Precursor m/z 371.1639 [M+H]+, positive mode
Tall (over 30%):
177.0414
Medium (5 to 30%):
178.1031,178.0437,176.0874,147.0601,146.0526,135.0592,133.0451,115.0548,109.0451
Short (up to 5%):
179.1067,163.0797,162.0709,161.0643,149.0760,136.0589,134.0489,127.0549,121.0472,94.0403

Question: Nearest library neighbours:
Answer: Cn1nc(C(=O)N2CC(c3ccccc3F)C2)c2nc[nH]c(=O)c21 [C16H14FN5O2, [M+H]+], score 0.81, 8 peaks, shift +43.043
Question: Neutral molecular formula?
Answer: C18H19FN6O2
Question: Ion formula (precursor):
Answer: C18H20FN6O2+
Question: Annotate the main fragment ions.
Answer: 178.1031 C11H13FN+; 177.0414 C7H5N4O2+; 176.0874 C11H11FN+; 135.0592 C9H8F+; 109.0451 C7H6F+
Question: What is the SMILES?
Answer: CN1CCC(NC(=O)c2nn(C)c3c(=O)[nH]cnc23)C1c1ccc(F)cc1
Question: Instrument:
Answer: Bruker timsTOF Pro 2
Question: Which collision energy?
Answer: 60 eV
Question: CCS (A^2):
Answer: 191.1
